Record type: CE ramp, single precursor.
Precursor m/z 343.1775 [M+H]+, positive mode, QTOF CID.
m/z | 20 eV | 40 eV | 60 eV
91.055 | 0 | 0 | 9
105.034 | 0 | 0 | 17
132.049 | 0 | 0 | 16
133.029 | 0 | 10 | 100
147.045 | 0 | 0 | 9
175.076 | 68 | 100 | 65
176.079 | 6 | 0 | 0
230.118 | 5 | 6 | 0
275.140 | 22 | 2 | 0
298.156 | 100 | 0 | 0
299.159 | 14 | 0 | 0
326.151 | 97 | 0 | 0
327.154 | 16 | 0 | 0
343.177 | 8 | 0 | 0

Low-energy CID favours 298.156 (C17H20N3O2+), whereas high-energy CID favours 133.029 (C8H5O2+).
Anyone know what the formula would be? C18H22N4O3. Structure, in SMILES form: O=C(N)C(C)(Cn1cccn1)NC(=O)c1cccc2c1OCC2(C)C.
